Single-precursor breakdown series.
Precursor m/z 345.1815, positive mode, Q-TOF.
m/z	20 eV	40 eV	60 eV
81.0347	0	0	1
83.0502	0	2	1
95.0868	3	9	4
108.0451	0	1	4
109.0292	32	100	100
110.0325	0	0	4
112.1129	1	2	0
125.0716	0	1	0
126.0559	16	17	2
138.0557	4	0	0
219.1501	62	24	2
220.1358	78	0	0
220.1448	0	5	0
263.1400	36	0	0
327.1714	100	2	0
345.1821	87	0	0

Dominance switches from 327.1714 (C19H23N2O3+) to 109.0292 (C6H5O2+) across the collision energy range.
Which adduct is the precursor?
[M+H]+
Major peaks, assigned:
327.1714 C19H23N2O3+, 263.1400 C14H19N2O3+, 220.1358 C13H18NO2+, 219.1501 C13H19N2O+, 126.0559 C6H8NO2+, 109.0292 C6H5O2+
Identify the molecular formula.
C19H24N2O4
Top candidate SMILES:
Cc1coc(C(=O)NC2CCCCCC2NC(=O)c2cc(C)co2)c1
